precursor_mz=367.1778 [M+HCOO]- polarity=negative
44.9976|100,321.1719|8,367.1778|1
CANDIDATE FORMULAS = C11H24ClFN8 (-0.2 ppm), C19H22N4O (+0.7 ppm), C16H23FN4O2 (-2.8 ppm), C9H23FN10S (-4.9 ppm); 14 CHNOPSFCl formulas within 5 ppm
FORMULA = C19H22N4O
FRAGMENTS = 321.1719 C19H21N4O-
NEUTRAL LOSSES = CH2O2 (formic acid from the adduct) to 321.1719
SMILES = CC(C)(C)NC(=O)C1CCN(c2cc(C#N)c3ccccc3n2)C1
INSTRUMENT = Orbitrap ID-X
COLLISION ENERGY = NCE 15%
